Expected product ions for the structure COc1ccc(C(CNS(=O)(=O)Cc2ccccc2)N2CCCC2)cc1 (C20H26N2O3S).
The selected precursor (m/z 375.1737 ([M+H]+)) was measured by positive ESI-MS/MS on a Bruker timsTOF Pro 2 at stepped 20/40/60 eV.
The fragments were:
High (> 30 %) at m/z 91.0548 / 240.1396.
Mid (5–30 %) at m/z 304.1010 / 375.1748.
Low (≤ 5 %) at m/z 72.0815 / 133.0525 / 134.0606 / 148.0761 / 149.0842.
Ion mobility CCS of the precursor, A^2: 185.6
